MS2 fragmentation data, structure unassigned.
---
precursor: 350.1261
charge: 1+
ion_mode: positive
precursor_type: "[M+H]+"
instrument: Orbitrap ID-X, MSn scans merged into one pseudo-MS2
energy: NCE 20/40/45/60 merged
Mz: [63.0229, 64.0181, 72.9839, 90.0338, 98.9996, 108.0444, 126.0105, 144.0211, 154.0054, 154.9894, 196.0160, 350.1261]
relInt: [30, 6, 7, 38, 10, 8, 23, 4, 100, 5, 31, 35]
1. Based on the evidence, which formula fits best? C17H20ClN3O3
2. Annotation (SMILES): CC(=O)Nc1ccc(C(=O)N2CCC3(CC2)CNC(=O)C3)cc1Cl
